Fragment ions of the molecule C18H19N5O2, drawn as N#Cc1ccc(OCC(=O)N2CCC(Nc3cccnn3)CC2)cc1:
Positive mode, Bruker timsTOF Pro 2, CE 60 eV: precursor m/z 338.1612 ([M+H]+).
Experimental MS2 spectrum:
m/z: 77.0394; intensity: 146 / m/z: 82.0660; intensity: 175 / m/z: 84.0819; intensity: 173 / m/z: 96.0560; intensity: 370 / m/z: 102.0343; intensity: 1000 / m/z: 104.0498; intensity: 326 / m/z: 130.0405; intensity: 264 / m/z: 132.0454; intensity: 242.
